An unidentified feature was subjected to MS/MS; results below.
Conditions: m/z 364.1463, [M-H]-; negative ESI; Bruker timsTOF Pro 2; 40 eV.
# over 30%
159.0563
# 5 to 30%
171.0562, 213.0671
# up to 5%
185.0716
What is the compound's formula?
C21H20FN3O2
Assigned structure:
[nH]1c(CCCC(=O)N2CCc3c(F)cccc3C2)nc2ccccc2c1=O
